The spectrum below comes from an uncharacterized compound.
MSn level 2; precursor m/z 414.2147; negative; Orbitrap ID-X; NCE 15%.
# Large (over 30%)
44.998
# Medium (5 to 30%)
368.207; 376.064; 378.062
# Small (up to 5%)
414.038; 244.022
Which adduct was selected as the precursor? [M+HCOO]-. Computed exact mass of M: 369.2165. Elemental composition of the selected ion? C21H28N5O4-. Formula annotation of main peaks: 368.207 C20H26N5O2-. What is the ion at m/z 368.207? C20H26N5O2-. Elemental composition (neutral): C20H27N5O2. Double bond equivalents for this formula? 10. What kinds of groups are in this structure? lactam; benzene ring. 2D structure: O=C1CCc2cc(OCCCCc3nnnn3C3CCCCC3)ccc2N1. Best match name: cilostazol.
